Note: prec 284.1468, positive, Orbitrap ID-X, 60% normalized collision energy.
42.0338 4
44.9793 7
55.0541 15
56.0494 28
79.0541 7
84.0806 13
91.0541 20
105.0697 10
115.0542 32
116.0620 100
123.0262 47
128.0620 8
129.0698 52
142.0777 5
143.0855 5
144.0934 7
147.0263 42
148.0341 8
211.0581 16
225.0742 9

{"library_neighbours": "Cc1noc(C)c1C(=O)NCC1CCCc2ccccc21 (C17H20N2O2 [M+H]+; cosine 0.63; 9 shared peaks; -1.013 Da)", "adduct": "[M+H]+", "neutral_mass": "283.1395", "formula": "C18H21NS", "diagnostic_ions": "91.0541 = benzyl/tropylium, 84.0806 = tetrahydropyridinium (piperidine type)", "groups": "secondary amine; benzene ring; piperidine", "smiles": "Cc1ccc(Sc2ccccc2C2CCNCC2)cc1", "name": "Tedatioxetine"}
